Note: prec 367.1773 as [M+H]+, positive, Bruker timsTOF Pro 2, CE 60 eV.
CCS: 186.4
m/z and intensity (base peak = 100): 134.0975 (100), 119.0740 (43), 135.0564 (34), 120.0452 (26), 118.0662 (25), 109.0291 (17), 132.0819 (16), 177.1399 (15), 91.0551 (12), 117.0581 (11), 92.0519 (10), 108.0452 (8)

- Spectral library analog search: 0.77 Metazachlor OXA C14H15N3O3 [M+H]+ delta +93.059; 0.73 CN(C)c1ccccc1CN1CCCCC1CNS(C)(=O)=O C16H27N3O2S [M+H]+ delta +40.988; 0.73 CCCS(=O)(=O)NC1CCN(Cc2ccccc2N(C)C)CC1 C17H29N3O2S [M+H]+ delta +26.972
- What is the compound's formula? C20H22N4O3
- Report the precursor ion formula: C20H23N4O3+
- Peak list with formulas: 135.0564 C7H7N2O+; 134.0975 C9H12N+; 119.0740 C8H9N+
- What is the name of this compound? N-[5-(2-methylfuran-3-yl)-1,2-oxazol-3-yl]-4-(2-methylphenyl)piperazine-1-carboxamide
- SMILES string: c1cc(-c2cc(NC(=O)N3CCN(c4ccccc4C)CC3)no2)c(C)o1
